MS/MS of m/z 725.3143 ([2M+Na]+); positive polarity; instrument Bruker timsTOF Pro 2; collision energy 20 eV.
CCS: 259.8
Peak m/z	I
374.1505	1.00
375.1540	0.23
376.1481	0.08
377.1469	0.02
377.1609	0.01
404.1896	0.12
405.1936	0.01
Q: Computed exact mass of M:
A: 351.1617
Q: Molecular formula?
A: C17H25N3O3S
Q: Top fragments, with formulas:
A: 374.1505 C17H25N3NaO3S+
